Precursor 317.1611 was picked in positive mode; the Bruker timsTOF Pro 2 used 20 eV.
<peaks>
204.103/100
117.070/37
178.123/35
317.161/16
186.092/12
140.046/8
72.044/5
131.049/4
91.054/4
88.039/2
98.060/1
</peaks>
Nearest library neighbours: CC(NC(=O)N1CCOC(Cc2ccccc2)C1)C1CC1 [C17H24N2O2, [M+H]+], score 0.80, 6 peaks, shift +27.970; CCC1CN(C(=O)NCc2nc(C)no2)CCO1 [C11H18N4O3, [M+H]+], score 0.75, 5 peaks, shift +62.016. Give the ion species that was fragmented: [M+H]+. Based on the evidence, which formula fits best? C16H20N4O3. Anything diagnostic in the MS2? 91.054 = benzyl/tropylium. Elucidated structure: Cc1noc(CNC(=O)N2CCOC(Cc3ccccc3)C2)n1. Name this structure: 2-benzyl-N-[(3-methyl-1,2,4-oxadiazol-5-yl)methyl]morpholine-4-carboxamide.
